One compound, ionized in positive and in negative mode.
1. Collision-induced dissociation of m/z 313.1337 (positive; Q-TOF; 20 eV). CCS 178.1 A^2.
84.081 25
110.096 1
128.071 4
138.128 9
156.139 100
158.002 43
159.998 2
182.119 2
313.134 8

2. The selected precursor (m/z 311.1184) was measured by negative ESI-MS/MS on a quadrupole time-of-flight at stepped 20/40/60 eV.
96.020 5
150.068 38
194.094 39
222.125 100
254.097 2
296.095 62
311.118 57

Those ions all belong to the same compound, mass 312.1264 from 313.1337 as [M+H]+; 312.1257 from 311.1184 as [M-H]-.
- Give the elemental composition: C13H20N4O3S
- Main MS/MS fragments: from the [M-H]- precursor, 296.095 C12H16N4O3S-
- Structure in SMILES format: COc1nnc(NC(=O)N2CCC(OC3CCC3)CC2)s1
